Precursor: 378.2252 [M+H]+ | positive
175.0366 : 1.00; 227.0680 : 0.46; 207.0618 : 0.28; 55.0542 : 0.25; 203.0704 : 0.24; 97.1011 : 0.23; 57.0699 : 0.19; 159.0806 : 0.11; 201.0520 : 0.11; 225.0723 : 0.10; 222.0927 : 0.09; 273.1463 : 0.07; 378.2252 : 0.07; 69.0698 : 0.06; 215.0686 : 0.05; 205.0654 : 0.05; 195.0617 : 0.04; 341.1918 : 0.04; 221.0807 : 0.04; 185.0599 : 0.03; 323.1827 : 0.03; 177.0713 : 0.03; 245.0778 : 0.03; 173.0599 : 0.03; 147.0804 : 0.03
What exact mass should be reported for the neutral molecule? 377.2178. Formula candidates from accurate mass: C19H30F3NO3 (+0.4 ppm), C25H31NS (+0.5 ppm), C17H32F5NS (+1.0 ppm), C22H32FNOS (-2.5 ppm), C15H32N5O4P (-3.4 ppm); 17 CHNOPSFCl formulas within 5 ppm. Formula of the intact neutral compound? C19H30F3NO3. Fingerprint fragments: 57.0699 = butyl cation. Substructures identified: alcohol; primary amine; benzene ring; trifluoromethyl. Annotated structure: CCCCCCCOc1ccc(CCC(N)(CO)CO)cc1C(F)(F)F. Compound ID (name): Amiselimod. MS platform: Orbitrap ID-X. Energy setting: NCE 30.
